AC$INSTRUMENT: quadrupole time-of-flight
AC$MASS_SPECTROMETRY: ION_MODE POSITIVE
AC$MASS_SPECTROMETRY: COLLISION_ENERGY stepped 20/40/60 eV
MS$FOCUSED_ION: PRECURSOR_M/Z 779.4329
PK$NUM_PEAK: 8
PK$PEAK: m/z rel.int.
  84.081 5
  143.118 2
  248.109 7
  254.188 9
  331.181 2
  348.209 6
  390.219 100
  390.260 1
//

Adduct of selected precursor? [2M+H]+. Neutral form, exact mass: 389.2115. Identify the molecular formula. C21H28FN3O3. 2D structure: CC(=O)NC1CCCN(C(=O)C2CCCN(C(=O)Cc3ccc(F)cc3)C2)C1.
